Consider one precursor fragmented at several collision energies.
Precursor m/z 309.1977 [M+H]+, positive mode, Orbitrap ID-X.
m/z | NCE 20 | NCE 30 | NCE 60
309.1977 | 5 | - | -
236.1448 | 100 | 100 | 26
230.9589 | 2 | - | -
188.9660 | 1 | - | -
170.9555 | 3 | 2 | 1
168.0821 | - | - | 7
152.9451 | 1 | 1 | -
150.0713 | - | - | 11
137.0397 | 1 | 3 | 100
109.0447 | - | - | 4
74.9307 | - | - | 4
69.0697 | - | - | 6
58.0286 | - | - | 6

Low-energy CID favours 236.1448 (C14H19FNO+), whereas high-energy CID favours 137.0397 (C8H6FO+).
FRAGMENTS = 236.1448 C14H19FNO+, 150.0713 C9H9FN+, 137.0397 C8H6FO+
FORMULA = C17H25FN2O2
CLASS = Toluenes
NAME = CCR2 antagonist 3
SMILES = Cc1cc(C(=O)N(C)C(CN2CC(O)C2)C(C)C)ccc1F
